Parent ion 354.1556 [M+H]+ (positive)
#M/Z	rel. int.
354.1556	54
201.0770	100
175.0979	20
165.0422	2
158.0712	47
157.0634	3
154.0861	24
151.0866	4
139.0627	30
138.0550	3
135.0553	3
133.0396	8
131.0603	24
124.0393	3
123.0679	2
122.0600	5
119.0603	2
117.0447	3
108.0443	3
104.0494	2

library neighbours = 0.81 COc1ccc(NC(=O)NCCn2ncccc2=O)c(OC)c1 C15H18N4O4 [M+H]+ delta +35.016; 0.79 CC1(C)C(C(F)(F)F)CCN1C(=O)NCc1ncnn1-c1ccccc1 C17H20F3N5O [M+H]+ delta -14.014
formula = C18H19N5O3
smiles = n1(-c2ncccc2CNC(=O)Nc2cc(OC)ccc2OC)ccnc1
instrument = Orbitrap ID-X
collision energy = merged NCE 20/30/60
